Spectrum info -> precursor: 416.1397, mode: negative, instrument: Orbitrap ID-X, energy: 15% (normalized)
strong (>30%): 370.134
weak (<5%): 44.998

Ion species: [M+HCOO]-. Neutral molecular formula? C18H21N5O2S. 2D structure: CCOc1nccn2c(CNC(=O)C3(c4cccs4)CCCC3)nnc12.
